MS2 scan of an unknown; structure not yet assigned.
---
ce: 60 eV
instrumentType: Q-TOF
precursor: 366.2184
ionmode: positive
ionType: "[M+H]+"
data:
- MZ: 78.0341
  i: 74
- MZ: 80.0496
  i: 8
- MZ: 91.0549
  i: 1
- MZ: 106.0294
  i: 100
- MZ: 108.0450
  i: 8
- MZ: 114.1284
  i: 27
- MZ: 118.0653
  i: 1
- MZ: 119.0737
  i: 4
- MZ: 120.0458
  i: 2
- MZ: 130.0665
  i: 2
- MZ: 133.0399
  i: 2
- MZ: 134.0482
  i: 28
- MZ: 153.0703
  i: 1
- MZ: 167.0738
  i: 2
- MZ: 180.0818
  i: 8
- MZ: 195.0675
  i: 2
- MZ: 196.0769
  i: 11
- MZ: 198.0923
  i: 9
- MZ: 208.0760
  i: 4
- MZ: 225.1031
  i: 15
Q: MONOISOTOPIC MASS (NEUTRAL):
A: 365.2103
Q: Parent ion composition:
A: C22H28N3O2+
Q: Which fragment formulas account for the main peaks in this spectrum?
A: 134.0482 C7H6N2O+, 106.0294 C6H4NO+, 78.0341 C5H4N+
Q: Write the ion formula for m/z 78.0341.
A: C5H4N+
Q: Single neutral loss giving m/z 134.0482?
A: C15H22NO
Q: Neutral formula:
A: C22H27N3O2
Q: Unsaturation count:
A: 11
Q: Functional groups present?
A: amide; benzene ring; pyridine; long alkyl chain
Q: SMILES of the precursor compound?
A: O=C(NC(Cc1ccccc1)C(=O)N1CCCCCCC1)c1cccnc1
